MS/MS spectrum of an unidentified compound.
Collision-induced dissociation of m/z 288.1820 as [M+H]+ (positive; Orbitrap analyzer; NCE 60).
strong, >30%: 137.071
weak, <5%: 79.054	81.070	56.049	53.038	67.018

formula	C15H21N5O
smiles	Cc1c(C(=O)NCc2cccc(N(C)C)n2)c(C)nn1C
